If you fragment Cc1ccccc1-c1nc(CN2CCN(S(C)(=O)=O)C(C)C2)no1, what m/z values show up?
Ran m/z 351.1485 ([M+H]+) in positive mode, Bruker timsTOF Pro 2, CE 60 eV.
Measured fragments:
111.092 ... 100 <C6H11N2+>; 97.077 ... 95 <C5H9N2+>; 84.082 ... 79 <C5H10N+>; 191.086 ... 72; 70.066 ... 61 <C4H8N+>; 91.055 ... 43 <C7H7+>; 82.066 ... 28 <C5H8N+>; 112.100 ... 22 <C6H12N2+>; 119.050 ... 20; 96.069 ... 16 <C5H8N2+>
69.046 ... 15; 68.051 ... 14 <C4H6N+>
CCS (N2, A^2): 182.8
